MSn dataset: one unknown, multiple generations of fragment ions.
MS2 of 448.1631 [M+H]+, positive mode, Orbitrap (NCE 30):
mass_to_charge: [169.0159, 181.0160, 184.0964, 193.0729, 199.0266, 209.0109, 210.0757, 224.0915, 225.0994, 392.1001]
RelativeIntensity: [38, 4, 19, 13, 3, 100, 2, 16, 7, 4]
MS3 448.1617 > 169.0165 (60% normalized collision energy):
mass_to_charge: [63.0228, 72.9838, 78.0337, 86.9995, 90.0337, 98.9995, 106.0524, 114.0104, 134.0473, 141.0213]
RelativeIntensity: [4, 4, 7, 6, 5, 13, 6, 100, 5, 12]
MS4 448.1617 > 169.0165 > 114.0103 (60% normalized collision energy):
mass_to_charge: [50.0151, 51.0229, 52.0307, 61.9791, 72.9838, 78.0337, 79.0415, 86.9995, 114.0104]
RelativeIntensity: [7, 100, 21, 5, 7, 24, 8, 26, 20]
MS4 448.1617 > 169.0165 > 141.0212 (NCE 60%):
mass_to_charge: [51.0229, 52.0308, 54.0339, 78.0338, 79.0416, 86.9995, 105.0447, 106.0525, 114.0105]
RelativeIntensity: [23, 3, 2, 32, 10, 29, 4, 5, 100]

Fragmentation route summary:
C22H27ClN3O5+ -(C15H21NO4)-> C7H6ClN2O+ -(C2HNO)-> C5H5ClN+
C22H27ClN3O5+ -(C15H21NO4)-> C7H6ClN2O+ -(CO)-> C6H6ClN2+
Formula: C22H26ClN3O5. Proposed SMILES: COc1cc(NC(=O)Cn2c3ccc(Cl)cc3c(=O)n2C(C)(C)C)cc(OC)c1OC.
